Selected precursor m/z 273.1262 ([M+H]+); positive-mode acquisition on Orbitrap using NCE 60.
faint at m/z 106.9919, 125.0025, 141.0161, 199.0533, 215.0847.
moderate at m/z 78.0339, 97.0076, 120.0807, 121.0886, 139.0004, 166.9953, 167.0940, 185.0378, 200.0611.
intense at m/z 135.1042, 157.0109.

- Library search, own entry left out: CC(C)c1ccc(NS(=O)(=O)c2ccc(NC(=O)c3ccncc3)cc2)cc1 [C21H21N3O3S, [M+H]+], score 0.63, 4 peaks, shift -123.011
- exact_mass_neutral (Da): 272.1195
- Suggest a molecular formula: C12H20N2O3S
- Output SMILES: CC(O)CNS(=O)(=O)c1ccc(C(C)(C)C)nc1
